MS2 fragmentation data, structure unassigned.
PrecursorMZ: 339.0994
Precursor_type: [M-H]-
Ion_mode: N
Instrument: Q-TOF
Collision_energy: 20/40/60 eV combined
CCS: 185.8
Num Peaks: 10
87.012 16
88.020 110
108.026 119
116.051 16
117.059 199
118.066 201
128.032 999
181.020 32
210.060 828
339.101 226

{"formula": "C16H18F2N2O2S", "smiles": "CCS(=O)(=O)Nc1ccc(C(C)Nc2cc(F)cc(F)c2)cc1"}
